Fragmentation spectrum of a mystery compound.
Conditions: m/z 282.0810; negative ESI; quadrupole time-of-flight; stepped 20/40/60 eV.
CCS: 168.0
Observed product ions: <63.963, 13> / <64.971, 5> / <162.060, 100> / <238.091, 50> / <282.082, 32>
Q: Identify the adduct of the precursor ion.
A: [M-H]-
Q: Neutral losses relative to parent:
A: CO2 (carbon dioxide) to 238.091
Q: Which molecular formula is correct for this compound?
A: C13H17NO4S
Q: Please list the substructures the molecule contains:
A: carboxylic acid, sulfonamide, benzene ring
Q: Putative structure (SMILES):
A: O=C(O)c1cccc(S(=O)(=O)N2CCCCCC2)c1
